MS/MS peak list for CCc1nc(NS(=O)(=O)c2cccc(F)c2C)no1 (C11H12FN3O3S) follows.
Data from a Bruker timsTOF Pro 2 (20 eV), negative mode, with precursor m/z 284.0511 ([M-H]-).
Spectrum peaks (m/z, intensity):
109.0454 93
173.0075 999
213.0133 161
284.0504 249
